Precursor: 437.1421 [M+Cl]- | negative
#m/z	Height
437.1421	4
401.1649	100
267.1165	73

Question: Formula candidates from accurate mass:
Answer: C20H26N4O3S (+0.3 ppm), C12H22N10O6 (+0.8 ppm), C17H27FN4O4S (-2.5 ppm), C10H27FN10O2S2 (-4.2 ppm); 60 CHNOPSFCl formulas within 5 ppm
Question: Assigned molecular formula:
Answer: C20H26N4O3S
Question: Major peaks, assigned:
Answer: 401.1649 C20H25N4O3S-, 267.1165 C13H19N2O2S-
Question: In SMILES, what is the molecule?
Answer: CC1CC(C)CN(S(=O)(=O)c2ccc(NC(=O)NCc3cccnc3)cc2)C1
Question: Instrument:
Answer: Orbitrap ID-X
Question: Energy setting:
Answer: NCE 20
